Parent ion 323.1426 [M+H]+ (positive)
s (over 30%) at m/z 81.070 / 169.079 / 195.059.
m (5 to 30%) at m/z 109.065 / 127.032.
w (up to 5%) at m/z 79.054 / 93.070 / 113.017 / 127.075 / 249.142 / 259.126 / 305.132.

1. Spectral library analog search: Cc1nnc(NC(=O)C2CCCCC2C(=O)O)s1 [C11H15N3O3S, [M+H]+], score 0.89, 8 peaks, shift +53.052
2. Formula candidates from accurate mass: C10H21F3N2O6 (+0.5 ppm), C16H22N2O3S (+0.7 ppm), C15H24ClFO4 (+1.9 ppm), C11H23ClN6OS (+3.3 ppm), C13H20F2N2O5 (+4.0 ppm); 22 CHNOPSFCl formulas within 5 ppm
3. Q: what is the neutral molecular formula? C16H22N2O3S
4. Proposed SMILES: CC1CCc2nc(NC(=O)C3CCCCC3C(=O)O)sc2C1
5. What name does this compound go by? 2-[(6-methyl-4,5,6,7-tetrahydro-1,3-benzothiazol-2-yl)carbamoyl]cyclohexanecarboxylic acid
6. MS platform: Orbitrap ID-X
7. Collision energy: NCE 60
